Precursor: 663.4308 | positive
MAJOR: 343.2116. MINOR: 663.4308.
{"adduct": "[2M+Na]+", "formula": "C17H28N4O2", "fragments": "343.2116 C17H28N4NaO2+", "instrument": "Bruker timsTOF Pro 2", "collision_energy": "20 eV", "ccs": "263.5"}
